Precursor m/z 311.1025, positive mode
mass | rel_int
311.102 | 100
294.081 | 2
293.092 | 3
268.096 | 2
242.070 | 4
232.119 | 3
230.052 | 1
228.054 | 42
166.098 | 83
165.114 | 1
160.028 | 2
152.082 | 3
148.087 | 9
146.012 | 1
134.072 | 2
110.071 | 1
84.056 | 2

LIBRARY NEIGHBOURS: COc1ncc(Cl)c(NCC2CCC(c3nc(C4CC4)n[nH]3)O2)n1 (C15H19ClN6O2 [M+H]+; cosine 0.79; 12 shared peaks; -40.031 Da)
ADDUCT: [M+H]+
FORMULA: C12H15ClN6O2
SMILES: COc1ncc(Cl)c(NCC2CCC(c3ncn[nH]3)O2)n1
INSTRUMENT: Bruker timsTOF Pro 2
COLLISION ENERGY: 20 eV
CCS: 166.4
